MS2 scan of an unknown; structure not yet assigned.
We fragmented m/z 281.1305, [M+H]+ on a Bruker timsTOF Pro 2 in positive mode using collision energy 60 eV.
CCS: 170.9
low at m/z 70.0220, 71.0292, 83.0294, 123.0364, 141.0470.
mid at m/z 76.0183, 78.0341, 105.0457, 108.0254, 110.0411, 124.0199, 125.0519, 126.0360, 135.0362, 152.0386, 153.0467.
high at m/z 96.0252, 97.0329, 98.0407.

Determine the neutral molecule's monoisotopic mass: 280.1223. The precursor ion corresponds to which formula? C14H18FN2O3+. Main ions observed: 153.0467 C7H6FN2O+, 126.0360 C6H5FNO+, 98.0407 C5H5FN+, 97.0329 C5H4FN+, 96.0252 C5H3FN+. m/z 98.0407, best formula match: C5H5FN+. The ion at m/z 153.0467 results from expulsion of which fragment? C7H12O2. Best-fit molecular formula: C14H17FN2O3. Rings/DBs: 7. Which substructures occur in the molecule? carboxylic acid, amide, pyridine, aryl fluoride. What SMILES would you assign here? O=C(NCC1(C(=O)O)CCCCC1)c1cncc(F)c1.
